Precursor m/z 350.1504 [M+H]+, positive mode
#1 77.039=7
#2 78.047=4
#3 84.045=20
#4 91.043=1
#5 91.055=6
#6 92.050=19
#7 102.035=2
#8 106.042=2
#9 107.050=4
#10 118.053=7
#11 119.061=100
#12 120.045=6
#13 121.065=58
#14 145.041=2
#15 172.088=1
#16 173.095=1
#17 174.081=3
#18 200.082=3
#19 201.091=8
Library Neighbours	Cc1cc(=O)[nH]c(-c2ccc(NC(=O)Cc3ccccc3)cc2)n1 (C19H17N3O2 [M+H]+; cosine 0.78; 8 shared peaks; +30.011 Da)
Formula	C20H19N3O3
Smiles	COc1ccc(CC(=O)Nc2ccc(-c3nc(C)cc(=O)[nH]3)cc2)cc1
Instrument	Bruker timsTOF Pro 2
Collision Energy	60 eV
Ccs	195.4
